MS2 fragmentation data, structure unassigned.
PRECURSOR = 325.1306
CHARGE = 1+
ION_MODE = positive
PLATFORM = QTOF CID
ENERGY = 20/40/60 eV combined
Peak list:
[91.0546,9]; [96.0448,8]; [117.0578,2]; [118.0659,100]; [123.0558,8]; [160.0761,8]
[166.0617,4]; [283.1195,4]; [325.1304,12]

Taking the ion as [M+H]+, the neutral mass is 325.1306 - 1.0073 = 324.1233 Da.
Accurate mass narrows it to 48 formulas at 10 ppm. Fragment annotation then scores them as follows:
C14H17FN4O4 -0.2 ppm, 100%
C10H16N10OS +1.2 ppm, 100%
C15H21N2O4P -1.8 ppm, 100%
C17H16N4O3 +3.3 ppm, 100%
Rather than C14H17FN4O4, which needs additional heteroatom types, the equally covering C17H16N4O3 is selected (+3.3 ppm, RDBE 12).
Consistent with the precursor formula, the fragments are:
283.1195 C15H15N4O2+, loss of ketene (C2H2O)
166.0617 C7H8N3O2+, loss of C10H9NO
160.0761 C10H10NO+, loss of C7H7N3O2
118.0659 C8H8N+, loss of C9H9N3O3
96.0448 C5H6NO+, loss of C12H11N3O2
91.0546 C7H7+, loss of C10H10N4O3; benzyl/tropylium
Putative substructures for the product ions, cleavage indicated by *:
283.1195 *N1c2ccccc2CC1c1nc(Cc2cnc(C)o2)no1
166.0617 *c1nc(Cc2cnc(C)o2)no1
160.0761 *C1Cc2ccccc2N1C(C)=O
118.0659 *C1Cc2ccccc2N1*
The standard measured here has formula C17H16N4O3 and structure CC(=O)N1c2ccccc2CC1c1nc(Cc2cnc(C)o2)no1.
